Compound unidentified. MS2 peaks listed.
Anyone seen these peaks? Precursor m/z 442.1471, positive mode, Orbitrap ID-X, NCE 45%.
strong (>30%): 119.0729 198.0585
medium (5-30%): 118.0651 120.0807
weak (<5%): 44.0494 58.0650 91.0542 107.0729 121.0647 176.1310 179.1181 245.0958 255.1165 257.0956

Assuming [M+H]+, what neutral mass results? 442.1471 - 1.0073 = 441.1398 Da.
The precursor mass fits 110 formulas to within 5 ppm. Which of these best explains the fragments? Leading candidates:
C19H19N7O6 +0.3 ppm, 100%
C25H17F2N5O -0.7 ppm, 100%
C19H27N3O5S2 +1.4 ppm, 100%
Fragment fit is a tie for C19H27N3O5S2 and C19H19N7O6. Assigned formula C19H27N3O5S2 (+1.4 ppm, RDBE 8).
So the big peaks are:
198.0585 C9H12NO2S+, loss of C10H16N2O3S
120.0807 C8H10N+, loss of C11H18N2O5S2
119.0729 C8H9N+, loss of C11H19N2O5S2
118.0651 C8H8N+, loss of C11H20N2O5S2
107.0729 C7H9N+, loss of C12H19N2O5S2
Parts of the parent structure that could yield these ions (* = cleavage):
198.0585 *CCc1ccc(NS(C)(=O)=O)cc1
120.0807 *CCc1ccc(N*)cc1
119.0729 *CCc1ccc(N*)cc1
118.0651 *CCc1ccc(N*)cc1
Class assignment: Sulfanilides
Record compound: Dofetilide [C19H27N3O5S2] CN(CCOc1ccc(NS(C)(=O)=O)cc1)CCc1ccc(NS(C)(=O)=O)cc1
